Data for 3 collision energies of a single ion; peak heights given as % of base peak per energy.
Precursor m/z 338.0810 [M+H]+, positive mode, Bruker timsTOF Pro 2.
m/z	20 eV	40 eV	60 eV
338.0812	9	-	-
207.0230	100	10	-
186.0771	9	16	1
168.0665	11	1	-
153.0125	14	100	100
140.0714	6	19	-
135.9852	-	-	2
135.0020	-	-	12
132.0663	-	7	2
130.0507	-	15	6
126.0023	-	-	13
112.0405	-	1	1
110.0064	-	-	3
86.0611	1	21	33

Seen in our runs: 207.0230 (C9H7N2O2S+) tops the low-energy scan, 153.0125 (C6H5N2OS+) tops the high-energy scan.
- What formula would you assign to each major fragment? 207.0230 C9H7N2O2S+, 186.0771 C8H12NO4+, 168.0665 C8H10NO3+, 153.0125 C6H5N2OS+, 140.0714 C7H10NO2+, 135.0020 C6H3N2S+, 130.0507 C5H8NO3+, 86.0611 C4H8NO+
- Which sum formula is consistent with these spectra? C14H15N3O5S
- SMILES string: O=C(O)C1COCCN1C(=O)CCn1cnc2sccc2c1=O
